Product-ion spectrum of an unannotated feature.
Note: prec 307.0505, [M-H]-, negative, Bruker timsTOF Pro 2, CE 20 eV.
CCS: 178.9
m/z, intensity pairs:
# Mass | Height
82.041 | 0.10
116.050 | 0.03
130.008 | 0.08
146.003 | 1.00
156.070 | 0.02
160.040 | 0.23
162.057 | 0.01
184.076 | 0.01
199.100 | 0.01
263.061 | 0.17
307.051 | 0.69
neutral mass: 308.0579
precursor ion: C12H11N4O4S-
fragments: 263.061 C11H11N4O2S-, 160.040 C9H6NO2-, 146.003 C3H4N3O2S-, 130.008 C3H4N3OS-, 82.041 C3H4N3-
neutral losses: CO2 (carbon dioxide) to 263.061
formula: C12H12N4O4S
rdbe: 9
smiles: Cn1nncc1S(=O)(=O)N1CCc2cc(C(=O)O)ccc21
